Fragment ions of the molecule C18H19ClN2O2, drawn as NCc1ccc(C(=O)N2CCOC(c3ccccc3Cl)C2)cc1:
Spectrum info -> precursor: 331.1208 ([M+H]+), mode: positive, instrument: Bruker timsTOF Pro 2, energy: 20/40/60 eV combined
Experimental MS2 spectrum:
m/z, intensidad, asignación
77.0387, 8, C6H5+
79.0541, 8, C6H7+
89.0388, 32, C7H5+
91.0548, 3, C7H7+
105.0340, 21, C7H5O+
106.0657, 14, C7H8N+
116.0502, 9, C8H6N+
134.0607, 100, C8H8NO+
178.0861, 6, C10H12NO2+
227.0624, 7, 
314.0945, 3, C18H17ClNO2+
331.1213, 23, C18H20ClN2O2+
Ion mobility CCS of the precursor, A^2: 176.2
